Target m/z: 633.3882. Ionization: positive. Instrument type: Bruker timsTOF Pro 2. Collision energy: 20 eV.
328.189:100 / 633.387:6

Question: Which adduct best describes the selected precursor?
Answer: [2M+Na]+
Question: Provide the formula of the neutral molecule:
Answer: C18H27NO3
Question: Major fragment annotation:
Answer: 328.189 C18H27NNaO3+
